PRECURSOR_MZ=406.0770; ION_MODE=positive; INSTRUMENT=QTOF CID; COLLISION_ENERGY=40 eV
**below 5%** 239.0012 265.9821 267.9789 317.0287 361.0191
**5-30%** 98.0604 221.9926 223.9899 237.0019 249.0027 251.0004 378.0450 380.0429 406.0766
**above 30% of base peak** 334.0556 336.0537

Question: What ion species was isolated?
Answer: [M+H]+
Question: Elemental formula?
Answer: C18H20BrN3O3
Question: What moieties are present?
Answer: ester, amide, aniline nitrogen, benzene ring, pyridine, pyrrolidine, aryl bromide
Question: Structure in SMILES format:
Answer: c1c(Br)cc(C)c2ncc(C(=O)OCC)c(N3CCC(C(N)=O)C3)c12
Question: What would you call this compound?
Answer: ethyl 6-bromo-4-(3-carbamoylpyrrolidin-1-yl)-8-methylquinoline-3-carboxylate
